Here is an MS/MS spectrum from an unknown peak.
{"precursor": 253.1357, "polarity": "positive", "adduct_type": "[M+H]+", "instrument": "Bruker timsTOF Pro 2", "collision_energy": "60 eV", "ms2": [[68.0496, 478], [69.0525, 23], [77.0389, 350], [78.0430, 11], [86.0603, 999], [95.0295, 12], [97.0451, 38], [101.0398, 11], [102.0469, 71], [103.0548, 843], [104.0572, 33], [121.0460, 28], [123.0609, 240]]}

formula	C13H17FN2O2
smiles	O=C(NCCc1ccccc1F)C1CC(O)CN1
